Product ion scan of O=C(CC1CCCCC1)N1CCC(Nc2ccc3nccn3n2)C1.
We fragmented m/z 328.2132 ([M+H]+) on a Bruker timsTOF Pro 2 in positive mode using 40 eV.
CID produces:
low abundance [<5%] at m/z 70.067 [C4H8N+] 112.076 [C6H10NO+] 120.057 [C6H6N3+] 159.067 [C8H7N4+] 282.172 [C16H20N5+] 300.183 [C16H22N5O+].
less abundant [5-30%] at m/z 97.102 [C7H13+] 175.098 [C9H11N4+] 176.095 [C8H10N5+] 187.099 [C10H11N4+].
abundant [>30%] at m/z 135.067 [C6H7N4+] 194.155 [C12H20NO+] 204.125 [C10H14N5+] 328.214 [C18H26N5O+].
CCS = 189.2
